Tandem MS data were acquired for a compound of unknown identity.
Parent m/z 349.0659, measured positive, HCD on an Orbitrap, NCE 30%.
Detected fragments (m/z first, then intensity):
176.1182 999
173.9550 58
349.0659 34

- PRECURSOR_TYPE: [M+H]+
- Exact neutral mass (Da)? 348.0586
- What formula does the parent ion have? C15H18BrN4O+
- Fragmentation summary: 176.1182 C10H14N3+, 173.9550 C5H5BrNO+
- m/z 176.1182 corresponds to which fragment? C10H14N3+
- Neutral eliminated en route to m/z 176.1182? C5H4BrNO
- What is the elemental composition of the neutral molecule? C15H17BrN4O
- Double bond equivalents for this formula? 9
- Groups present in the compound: pyridine, pyrrolidine, pyrimidine, aryl bromide
- SMILES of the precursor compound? CCc1cnc(N2CCC(Oc3ccncc3Br)C2)nc1
